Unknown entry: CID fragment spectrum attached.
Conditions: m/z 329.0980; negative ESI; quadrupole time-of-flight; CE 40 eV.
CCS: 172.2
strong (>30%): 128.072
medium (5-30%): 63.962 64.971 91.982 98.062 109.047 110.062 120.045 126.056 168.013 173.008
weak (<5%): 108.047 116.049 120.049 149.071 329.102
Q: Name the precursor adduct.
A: [M-H]-
Q: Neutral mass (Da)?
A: 330.1050
Q: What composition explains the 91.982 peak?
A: CH2NO2S-
Q: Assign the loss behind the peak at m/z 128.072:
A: C8H8FNO2S
Q: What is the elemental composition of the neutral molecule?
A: C14H19FN2O4S
Q: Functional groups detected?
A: amide; sulfonamide; benzene ring; aryl fluoride
Q: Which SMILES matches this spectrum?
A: NC(=O)C1(CNS(=O)(=O)Cc2ccccc2F)CCOCC1
Q: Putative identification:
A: 4-{[(2-fluorophenyl)methanesulfonamido]methyl}oxane-4-carboxamide
